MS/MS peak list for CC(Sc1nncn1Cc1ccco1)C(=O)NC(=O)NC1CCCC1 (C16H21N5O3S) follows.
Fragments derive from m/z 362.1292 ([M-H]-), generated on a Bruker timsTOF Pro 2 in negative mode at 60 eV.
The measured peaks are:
[68.0263,0.06] C2H2N3- | [83.0369,0.06] | [98.9904,0.91] | [99.9984,1.00] C2H2N3S- | [121.0407,0.09] C6H5N2O- |
[148.0517,0.59] C7H6N3O- | [154.0077,0.10] C5H4N3OS- | [180.0251,0.14] C7H6N3OS-
